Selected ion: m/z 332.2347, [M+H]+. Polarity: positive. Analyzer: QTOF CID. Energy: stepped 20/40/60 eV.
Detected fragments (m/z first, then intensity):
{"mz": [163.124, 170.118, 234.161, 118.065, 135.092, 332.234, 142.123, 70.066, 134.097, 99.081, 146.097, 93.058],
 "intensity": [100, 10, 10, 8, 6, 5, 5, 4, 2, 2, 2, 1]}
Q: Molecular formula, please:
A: C19H29N3O2
Q: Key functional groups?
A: amide; aniline nitrogen; benzene ring; pyrrolidine
Q: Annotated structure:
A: C(C)(C)(C)CC(=O)NC(C)C(=O)N1CCC(Nc2ccccc2)C1
